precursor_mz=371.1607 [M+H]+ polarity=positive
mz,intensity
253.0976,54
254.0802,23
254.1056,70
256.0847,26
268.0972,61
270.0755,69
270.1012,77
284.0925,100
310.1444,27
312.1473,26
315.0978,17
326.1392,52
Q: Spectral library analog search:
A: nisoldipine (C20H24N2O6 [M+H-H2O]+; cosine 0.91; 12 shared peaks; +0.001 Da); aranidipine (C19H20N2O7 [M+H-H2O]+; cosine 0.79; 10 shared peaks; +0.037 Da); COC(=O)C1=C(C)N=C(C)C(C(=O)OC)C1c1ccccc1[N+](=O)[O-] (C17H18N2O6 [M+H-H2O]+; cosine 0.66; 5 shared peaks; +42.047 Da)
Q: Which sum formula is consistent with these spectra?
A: C20H22N2O5
Q: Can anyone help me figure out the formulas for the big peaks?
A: 284.0925 C16H14NO4+; 270.1012 C15H14N2O3+; 254.1056 C15H14N2O2+
Q: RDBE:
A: 11
Q: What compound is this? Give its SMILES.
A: O=Nc1ccccc1-c1c(C(=O)OC)c(C)nc(C)c1C(=O)OCC(C)C
Q: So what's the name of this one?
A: Dehydronitrosonisoldipine
Q: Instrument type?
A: Orbitrap ID-X
Q: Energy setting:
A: 30% (normalized)
